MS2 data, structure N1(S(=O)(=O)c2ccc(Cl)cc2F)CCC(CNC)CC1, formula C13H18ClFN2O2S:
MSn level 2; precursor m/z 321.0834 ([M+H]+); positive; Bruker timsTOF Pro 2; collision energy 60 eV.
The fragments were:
74.015 4 C6H2+
82.065 6 C5H8N+
84.081 7 C5H10N+
96.081 8 C6H10N+
108.984 27 C6H2Cl+
116.991 37
128.991 100 C6H3ClF+
144.985 64
156.997 21
192.953 14 C6H3ClFO2S+
